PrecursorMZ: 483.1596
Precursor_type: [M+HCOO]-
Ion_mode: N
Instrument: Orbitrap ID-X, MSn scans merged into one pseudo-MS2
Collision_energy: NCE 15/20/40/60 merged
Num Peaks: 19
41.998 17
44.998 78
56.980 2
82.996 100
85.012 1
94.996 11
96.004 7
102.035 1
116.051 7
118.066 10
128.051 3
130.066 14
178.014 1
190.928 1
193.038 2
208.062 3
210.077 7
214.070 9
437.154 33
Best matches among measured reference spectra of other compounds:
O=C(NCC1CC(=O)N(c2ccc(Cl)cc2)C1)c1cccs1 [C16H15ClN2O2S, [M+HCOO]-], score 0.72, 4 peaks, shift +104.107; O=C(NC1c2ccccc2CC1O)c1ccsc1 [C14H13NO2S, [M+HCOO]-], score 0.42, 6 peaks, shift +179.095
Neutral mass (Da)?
438.1613
Which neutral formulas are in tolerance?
C24H26N2O4S (+0.2 ppm), C13H23FN8O8 (-2.0 ppm), C17H28F6N2S2 (+3.6 ppm), C13H28F2N4O8S (+4.1 ppm); 113 CHNOPSFCl formulas within 5 ppm
Top-ranked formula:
C24H26N2O4S
Indicative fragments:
41.998 = cyanate
Which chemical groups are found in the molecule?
amide; methoxy; aniline nitrogen; benzene ring; thiophene
Candidate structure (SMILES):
N(CC(c1cccs1)N1CCc2ccccc21)C(=O)c1cc(OC)c(OC)c(OC)c1
